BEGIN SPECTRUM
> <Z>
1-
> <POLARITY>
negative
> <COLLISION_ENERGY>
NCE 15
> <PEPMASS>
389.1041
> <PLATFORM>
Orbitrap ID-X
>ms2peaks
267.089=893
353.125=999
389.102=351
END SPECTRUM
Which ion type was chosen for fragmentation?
[M+Cl]-
Best-fit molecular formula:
C17H23ClN2O4
Calculated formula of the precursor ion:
C17H23Cl2N2O4-
What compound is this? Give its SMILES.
O=C(NC(CC(C)C)C(=O)NCCC(=O)OC)c1ccc(Cl)cc1
